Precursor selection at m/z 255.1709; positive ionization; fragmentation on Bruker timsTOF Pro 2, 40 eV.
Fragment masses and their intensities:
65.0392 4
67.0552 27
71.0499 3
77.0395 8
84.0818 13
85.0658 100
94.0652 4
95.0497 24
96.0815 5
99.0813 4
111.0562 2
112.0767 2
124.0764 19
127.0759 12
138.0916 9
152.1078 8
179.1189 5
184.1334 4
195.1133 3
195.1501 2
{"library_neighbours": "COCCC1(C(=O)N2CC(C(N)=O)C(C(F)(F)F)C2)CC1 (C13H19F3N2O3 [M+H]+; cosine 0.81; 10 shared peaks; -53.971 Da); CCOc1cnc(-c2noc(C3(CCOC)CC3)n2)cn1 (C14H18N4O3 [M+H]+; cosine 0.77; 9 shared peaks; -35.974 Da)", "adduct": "[M+H]+", "candidate_formulas": "C10H23FN2O4 (-2.2 ppm), C13H22N2O3 (+2.3 ppm), C11H24F2N2S (+3.1 ppm), C8H23ClN6O (+5.7 ppm), C13H25ClF2 (+9.2 ppm); 8 CHNOPSFCl formulas within 10 ppm", "formula": "C13H22N2O3", "rdbe": "4", "smiles": "COCCC1(C(=O)N2CCCNC(=O)C2C)CC1", "name": "4-[1-(2-methoxyethyl)cyclopropanecarbonyl]-3-methyl-1,4-diazepan-2-one"}
